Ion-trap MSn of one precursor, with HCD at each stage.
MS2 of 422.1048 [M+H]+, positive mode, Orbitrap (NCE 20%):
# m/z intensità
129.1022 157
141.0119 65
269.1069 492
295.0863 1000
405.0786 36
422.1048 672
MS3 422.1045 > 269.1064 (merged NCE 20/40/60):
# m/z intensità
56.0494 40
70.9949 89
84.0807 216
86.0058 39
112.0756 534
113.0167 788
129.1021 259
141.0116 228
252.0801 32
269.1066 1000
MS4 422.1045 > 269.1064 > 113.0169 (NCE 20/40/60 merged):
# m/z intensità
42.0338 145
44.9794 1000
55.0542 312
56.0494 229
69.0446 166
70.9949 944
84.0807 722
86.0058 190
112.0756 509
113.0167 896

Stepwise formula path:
C18H21ClN5O3S+ -(C7H4ClNO)-> C11H17N4O2S+ -(C7H12N2O2)-> C4H5N2S+
- Formula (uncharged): C18H20ClN5O3S
- Annotated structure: N(C(=O)Nc1ccc(Cl)cc1)c1nc(CC(=O)N2CCC(C(N)=O)CC2)cs1
- Which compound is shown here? 1-[2-(2-{[(4-CHLOROPHENYL)CARBAMOYL]AMINO}-1,3-THIAZOL-4-YL)ACETYL]PIPERIDINE-4-CARBOXAMIDE
